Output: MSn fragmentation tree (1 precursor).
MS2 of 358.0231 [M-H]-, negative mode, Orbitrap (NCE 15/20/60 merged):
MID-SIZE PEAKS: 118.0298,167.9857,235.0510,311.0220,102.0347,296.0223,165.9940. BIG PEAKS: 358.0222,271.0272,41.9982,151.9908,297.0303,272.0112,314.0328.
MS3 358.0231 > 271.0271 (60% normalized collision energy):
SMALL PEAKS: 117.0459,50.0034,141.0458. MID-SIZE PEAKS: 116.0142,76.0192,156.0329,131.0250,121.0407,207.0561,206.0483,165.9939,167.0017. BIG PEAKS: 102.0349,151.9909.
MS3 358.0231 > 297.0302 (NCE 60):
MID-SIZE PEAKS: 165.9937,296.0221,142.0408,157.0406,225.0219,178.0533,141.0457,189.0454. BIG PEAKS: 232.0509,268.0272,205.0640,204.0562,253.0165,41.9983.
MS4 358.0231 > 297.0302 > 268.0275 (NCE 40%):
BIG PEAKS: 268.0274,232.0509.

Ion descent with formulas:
C16H9ClN3O5- -(C2HNO3)-> C14H8ClN2O2-
C16H9ClN3O5- -(CHO3)-> C15H8ClN3O2- -(CHO)-> C14H7ClN3O-
{"formula": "C16H10ClN3O5", "class": "Amino acids, peptides, and analogues", "smiles": "O=C1NC(=O)C(c2ccccc2[N+](=O)[O-])=C1Nc1ccc(O)c(Cl)c1", "name": "3-[(3-chloro-4-hydroxyphenyl)amino]-4-(2-nitrophenyl)-2,5-dihydro-1H-pyrrole-2,5-dione"}
